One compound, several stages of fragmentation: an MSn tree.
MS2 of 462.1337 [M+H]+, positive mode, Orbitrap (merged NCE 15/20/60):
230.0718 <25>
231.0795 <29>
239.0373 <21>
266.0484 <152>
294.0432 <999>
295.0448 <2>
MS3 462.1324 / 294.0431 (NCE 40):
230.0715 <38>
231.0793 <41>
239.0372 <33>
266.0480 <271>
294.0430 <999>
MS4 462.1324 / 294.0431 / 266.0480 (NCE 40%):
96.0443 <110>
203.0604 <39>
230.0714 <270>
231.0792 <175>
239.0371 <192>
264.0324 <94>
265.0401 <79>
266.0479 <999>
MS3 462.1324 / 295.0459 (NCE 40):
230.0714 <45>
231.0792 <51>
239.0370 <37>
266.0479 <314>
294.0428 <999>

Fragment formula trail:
C24H21ClN5O3+, minus C8H12N2O2 gives C16H9ClN3O+, minus CO gives C15H9ClN3+
1. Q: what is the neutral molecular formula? C24H20ClN5O3
2. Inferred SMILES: c1cc(OC)c(OC)nc1CNC(=O)c1cc(-c2cncc(Cl)c2)cnc1-c1ccccn1
